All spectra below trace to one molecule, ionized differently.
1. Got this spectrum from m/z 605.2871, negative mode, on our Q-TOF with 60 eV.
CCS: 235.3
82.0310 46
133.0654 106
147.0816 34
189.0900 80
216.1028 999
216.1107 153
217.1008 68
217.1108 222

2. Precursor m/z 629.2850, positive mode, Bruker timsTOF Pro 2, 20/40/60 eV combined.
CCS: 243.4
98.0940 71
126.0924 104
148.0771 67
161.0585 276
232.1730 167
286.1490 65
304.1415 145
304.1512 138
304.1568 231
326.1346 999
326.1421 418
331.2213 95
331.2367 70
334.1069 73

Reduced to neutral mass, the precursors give 303.1472 from 605.2871 as [2M-H]-, 303.1479 from 629.2850 as [2M+Na]+.
{"formula": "C17H21NO4", "fragments": "from the [2M-H]- precursor, 216.1028 C13H14NO2-, 147.0816 C10H11O-, 133.0654 C9H9O-, 82.0310 C4H4NO-", "smiles": "C1OCCc2cc(C(=O)N(CC(C)C(=O)O)C3CC3)ccc21"}
